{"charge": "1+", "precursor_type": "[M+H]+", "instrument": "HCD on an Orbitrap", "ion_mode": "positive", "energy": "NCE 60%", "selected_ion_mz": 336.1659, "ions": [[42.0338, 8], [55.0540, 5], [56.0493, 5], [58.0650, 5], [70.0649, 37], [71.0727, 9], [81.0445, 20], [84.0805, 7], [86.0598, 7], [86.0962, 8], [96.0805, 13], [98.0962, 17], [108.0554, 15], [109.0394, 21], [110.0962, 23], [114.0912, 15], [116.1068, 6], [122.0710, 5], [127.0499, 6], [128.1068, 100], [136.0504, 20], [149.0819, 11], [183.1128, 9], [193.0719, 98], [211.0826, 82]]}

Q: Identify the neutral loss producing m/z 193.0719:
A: C7H13NO2
Q: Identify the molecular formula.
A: C15H21N5O4
Q: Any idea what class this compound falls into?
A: Imidazopyrimidines
Q: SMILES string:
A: CC1CN(C(=O)Cn2cnc3c2c(=O)n(C)c(=O)n3C)CC(C)O1
